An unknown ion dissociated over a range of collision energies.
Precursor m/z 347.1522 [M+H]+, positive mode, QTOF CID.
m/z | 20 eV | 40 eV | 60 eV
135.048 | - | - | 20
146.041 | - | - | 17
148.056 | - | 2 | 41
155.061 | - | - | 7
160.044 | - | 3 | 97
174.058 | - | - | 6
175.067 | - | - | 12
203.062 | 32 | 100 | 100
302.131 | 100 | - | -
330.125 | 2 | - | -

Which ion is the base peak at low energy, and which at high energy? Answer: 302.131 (C16H17FN3O2+) and 203.062 (C11H8FN2O+), respectively.
Assign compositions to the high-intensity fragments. 302.131 C16H17FN3O2+, 203.062 C11H8FN2O+, 175.067 C10H8FN2+, 160.044 C9H5FN2+, 146.041 C9H5FN+. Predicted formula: C17H19FN4O3. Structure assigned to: (2S,4S)-1-[1-(4-fluoro-2-methylphenyl)-1H-pyrazole-3-carbonyl]-4-methoxypyrrolidine-2-carboxamide. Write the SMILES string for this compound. COC1CC(C(N)=O)N(C(=O)c2ccn(-c3ccc(F)cc3C)n2)C1.
